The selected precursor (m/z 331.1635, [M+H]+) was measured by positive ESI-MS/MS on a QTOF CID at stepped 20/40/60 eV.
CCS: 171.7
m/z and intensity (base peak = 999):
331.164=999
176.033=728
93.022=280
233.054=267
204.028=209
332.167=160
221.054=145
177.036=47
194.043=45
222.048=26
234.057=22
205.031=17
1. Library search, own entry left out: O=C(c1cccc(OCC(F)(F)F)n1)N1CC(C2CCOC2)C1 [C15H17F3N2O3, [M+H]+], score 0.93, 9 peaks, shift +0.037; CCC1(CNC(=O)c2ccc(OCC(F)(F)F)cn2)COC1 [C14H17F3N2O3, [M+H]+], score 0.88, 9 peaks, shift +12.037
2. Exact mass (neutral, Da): 330.1555
3. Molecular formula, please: C16H21F3N2O2
4. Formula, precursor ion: C16H22F3N2O2+
5. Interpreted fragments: 233.054 C9H8F3N2O2+, 204.028 C8H5F3NO2+, 176.033 C7H5F3NO+
6. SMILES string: CC1CCCC(C)N(C(=O)c2cccc(OCC(F)(F)F)n2)C1
